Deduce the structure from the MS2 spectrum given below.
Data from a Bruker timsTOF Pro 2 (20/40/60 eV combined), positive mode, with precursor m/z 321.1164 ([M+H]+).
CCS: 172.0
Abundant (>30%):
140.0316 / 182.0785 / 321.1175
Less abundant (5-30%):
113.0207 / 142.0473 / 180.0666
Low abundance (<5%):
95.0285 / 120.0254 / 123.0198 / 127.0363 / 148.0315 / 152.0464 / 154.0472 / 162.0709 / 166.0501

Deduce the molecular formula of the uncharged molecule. C15H14F2N4O2. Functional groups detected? amide; aniline nitrogen; benzene ring; pyrrolidine; aryl fluoride. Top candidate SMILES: O=C(NC1CCN(c2ccc(F)cc2F)C1)c1ccc(=O)[nH]n1.
